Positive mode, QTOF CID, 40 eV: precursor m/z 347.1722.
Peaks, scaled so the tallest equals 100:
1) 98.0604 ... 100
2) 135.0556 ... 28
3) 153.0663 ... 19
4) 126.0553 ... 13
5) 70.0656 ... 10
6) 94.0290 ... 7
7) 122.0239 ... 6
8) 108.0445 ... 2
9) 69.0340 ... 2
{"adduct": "[M+H]+", "formula": "C17H22N4O4", "smiles": "CNC(=O)c1cc(OC2CCN(C(=O)CN3CCCC3=O)C2)ccn1", "name": "N-methyl-4-({1-[2-(2-oxopyrrolidin-1-yl)acetyl]pyrrolidin-3-yl}oxy)pyridine-2-carboxamide"}
